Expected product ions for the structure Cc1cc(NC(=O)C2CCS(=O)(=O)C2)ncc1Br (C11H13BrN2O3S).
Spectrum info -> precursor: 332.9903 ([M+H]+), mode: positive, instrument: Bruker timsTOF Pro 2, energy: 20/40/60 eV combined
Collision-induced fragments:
85.012   4 / 129.001   6 C5H5O2S+ / 147.012   5 C5H7O3S+ / 169.961   18 C6H5BrN+ / 186.987   53 C6H8BrN2+ / 187.972   4 / 252.999   5 C10H10BrN2O+ / 332.991   100 C11H14BrN2O3S+
Collision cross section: 164.7
